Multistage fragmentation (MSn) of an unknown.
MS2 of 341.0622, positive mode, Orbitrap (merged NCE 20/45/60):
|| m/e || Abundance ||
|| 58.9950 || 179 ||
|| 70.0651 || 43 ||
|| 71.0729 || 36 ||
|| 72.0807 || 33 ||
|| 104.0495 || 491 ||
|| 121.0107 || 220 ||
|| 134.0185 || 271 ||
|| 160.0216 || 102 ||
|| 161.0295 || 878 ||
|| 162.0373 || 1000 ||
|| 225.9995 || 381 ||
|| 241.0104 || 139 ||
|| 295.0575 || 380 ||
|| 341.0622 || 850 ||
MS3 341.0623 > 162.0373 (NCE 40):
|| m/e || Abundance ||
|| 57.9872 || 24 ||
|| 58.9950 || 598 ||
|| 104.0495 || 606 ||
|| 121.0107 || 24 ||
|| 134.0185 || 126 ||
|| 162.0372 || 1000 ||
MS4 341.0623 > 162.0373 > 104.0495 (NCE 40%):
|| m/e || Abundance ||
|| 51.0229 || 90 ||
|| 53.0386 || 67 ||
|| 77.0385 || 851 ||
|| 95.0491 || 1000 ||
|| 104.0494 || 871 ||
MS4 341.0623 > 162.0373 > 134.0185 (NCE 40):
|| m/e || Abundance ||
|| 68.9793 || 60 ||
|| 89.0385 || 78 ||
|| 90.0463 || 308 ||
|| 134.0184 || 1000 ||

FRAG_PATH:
C14H17N2O4S2+ -(C5H9NO4S)-> C9H8NS+ -(C2H2S)-> C7H6N+
C14H17N2O4S2+ -(C5H9NO4S)-> C9H8NS+ -(CH2N)-> C8H6S+
ADDUCT: [M+H]+
FORMULA: C14H16N2O4S2
SMILES: CC(C)C(NS(=O)(=O)c1cnc(-c2ccccc2)s1)C(=O)O
